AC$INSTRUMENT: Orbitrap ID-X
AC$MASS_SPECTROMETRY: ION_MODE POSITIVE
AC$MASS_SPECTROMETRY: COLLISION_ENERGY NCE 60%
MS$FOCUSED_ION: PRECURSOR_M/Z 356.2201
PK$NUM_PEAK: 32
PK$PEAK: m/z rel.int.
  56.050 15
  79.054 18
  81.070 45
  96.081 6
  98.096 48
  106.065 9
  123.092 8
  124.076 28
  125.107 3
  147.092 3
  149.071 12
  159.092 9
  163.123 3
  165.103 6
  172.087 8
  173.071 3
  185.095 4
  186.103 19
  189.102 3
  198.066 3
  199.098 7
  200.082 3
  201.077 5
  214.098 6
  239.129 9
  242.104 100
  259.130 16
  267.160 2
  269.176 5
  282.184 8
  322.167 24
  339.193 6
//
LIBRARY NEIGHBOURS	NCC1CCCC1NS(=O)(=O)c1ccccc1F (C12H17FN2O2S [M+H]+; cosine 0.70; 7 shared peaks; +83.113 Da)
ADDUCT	[M+H]+
CANDIDATE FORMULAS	C20H28F3NO (+1.5 ppm), C17H29F4NO2 (-1.7 ppm), C18H25N7O (+2.2 ppm), C12H27F2N7O3 (-4.3 ppm), C20H31F2NS (-4.8 ppm); 17 CHNOPSFCl formulas within 5 ppm
FORMULA	C18H25N7O
FRAGMENTS	242.104 C12H12N5O+; 98.096 C6H12N+; 81.070 C6H9+
SMILES	Cc1ccc(Nc2cc(NC3CCCCC3N)nnc2C(N)=O)nc1C
